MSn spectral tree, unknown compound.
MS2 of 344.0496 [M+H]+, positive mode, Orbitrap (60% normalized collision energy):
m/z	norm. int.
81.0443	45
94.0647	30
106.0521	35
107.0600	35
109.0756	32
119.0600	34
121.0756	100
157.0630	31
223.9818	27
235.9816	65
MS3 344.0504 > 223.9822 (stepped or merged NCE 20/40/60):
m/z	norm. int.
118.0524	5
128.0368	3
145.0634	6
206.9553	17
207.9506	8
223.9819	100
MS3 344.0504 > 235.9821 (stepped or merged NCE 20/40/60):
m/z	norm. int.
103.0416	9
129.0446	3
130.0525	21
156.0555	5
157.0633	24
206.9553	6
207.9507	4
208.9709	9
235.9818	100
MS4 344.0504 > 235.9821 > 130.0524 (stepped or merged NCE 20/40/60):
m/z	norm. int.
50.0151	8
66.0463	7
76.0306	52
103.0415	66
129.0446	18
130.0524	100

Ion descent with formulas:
C15H15BrN5+ -(C7H8N2)-> C8H7BrN3+
C15H15BrN5+ -(C6H8N2)-> C9H7BrN3+ -(CHBrN)-> C8H6N2+
Which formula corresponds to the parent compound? C15H14BrN5
Identify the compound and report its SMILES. C(C1CN(c2ncnc3ccc(Br)cc23)C1)n1ccnc1
Molecule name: 6-bromo-4-{3-[(1H-imidazol-1-yl)methyl]azetidin-1-yl}quinazoline
